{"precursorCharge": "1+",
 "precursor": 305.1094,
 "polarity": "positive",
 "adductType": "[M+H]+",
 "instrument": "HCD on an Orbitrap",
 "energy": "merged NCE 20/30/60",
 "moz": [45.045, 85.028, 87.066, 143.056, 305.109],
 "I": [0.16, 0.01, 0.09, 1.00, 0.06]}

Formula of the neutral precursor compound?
C10H16N4O7
Canonical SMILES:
OCC1OC(Oc2c(N)[nH]c(N)nc2=O)C(O)C(O)C1O
Name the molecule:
Vicine
